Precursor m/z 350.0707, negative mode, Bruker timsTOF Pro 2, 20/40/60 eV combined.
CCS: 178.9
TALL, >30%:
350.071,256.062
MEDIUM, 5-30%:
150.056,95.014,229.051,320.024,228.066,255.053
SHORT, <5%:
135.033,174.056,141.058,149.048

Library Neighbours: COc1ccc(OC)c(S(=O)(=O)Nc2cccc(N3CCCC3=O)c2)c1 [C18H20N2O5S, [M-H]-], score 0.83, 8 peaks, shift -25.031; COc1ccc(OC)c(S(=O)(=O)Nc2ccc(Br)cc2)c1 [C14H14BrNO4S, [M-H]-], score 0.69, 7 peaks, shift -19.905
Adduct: [M-H]-
Formula: C16H17NO6S
Precursor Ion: C16H16NO6S-
Smiles: O=C(OC)c1cccc(NS(=O)(=O)c2cc(OC)ccc2OC)c1
Name: methyl 3-(2,5-dimethoxybenzenesulfonamido)benzoate
